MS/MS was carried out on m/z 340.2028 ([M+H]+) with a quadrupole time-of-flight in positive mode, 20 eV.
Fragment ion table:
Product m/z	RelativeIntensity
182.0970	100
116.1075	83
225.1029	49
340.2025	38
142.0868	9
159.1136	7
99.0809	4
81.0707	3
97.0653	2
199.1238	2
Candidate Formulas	C17H26FN3O3 (-0.9 ppm), C11H27FN7O2P (+2.2 ppm), C18H30NO3P (-2.4 ppm), C20H25N3O2 (+2.5 ppm), C15H26ClN7 (+5.0 ppm); 29 CHNOPSFCl formulas within 10 ppm
Formula	C20H25N3O2
Precursor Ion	C20H26N3O2+
Fragments	225.1029 C14H13N2O+, 182.0970 C13H12N+, 116.1075 C6H14NO+
Rdbe	10
Smiles	CC(NC(=O)NCCC1CCCO1)c1ccc(-c2cccnc2)cc1
